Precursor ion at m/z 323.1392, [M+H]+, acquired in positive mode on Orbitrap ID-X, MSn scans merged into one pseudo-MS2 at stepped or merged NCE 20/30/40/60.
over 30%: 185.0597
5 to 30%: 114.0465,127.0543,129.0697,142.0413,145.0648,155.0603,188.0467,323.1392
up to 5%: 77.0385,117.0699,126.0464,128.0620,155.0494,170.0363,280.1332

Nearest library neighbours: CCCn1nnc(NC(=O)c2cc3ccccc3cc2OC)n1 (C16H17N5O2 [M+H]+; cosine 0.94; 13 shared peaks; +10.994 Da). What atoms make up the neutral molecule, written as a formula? C19H18N2O3. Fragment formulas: 185.0597 C12H9O2+, 145.0648 C10H9O+, 127.0543 C10H7+. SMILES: COc1cc2ccccc2cc1C(=O)Nc1onc2c1CCCC2.
